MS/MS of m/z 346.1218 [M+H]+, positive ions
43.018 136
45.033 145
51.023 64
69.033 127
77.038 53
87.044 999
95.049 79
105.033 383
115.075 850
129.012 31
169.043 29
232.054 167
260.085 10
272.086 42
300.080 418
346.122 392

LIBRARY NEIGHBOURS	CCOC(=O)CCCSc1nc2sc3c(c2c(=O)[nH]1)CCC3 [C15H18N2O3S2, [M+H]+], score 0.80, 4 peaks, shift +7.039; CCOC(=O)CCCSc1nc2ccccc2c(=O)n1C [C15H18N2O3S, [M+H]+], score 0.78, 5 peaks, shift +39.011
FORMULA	C17H19N3O3S
FRAGMENTS	300.080 C15H14N3O2S+, 115.075 C6H11O2+, 87.044 C4H7O2+
GROUPS	ester, amide, thioether, benzene ring
SMILES	CCOC(=O)CCCSc1ccc(NC(=O)c2ccccc2)nn1
INSTRUMENT	Orbitrap ID-X, MSn scans merged into one pseudo-MS2
COLLISION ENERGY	stepped or merged NCE 20/30/40/60
